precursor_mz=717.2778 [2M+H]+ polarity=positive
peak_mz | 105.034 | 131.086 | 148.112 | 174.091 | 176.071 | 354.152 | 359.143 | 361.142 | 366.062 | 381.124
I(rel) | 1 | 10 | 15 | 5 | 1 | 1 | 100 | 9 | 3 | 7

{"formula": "C19H22N2O3S", "fragments": "174.091 C11H12NO+, 148.112 C10H14N+, 131.086 C10H11+", "smiles": "CS(=O)(=O)c1ccc(CNC(=O)N2CCC(c3ccccc3)C2)cc1", "instrument": "Bruker timsTOF Pro 2", "collision_energy": "stepped 20/40/60 eV", "ccs": "259.3"}
